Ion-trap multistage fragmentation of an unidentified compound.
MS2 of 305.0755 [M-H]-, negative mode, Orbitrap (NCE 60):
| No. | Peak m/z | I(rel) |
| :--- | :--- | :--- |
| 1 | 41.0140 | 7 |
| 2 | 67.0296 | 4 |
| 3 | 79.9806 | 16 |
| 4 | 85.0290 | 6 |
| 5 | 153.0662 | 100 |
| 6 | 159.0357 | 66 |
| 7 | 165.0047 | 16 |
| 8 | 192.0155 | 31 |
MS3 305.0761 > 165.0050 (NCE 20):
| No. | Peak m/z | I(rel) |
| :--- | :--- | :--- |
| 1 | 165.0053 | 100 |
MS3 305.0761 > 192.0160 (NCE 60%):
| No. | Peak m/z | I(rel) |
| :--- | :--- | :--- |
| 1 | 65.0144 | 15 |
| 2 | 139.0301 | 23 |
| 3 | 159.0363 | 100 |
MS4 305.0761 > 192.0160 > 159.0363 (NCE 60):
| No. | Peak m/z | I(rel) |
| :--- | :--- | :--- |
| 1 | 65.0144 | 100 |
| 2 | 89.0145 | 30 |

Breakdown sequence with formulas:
C15H14FN2O2S- -(C6H9O2)-> C9H5FN2S- -(HS)-> C9H4FN2-
Identify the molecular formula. C15H15FN2O2S
Deduced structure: CC1OCCC1C(=O)Nc1ncc(-c2ccc(F)cc2)s1
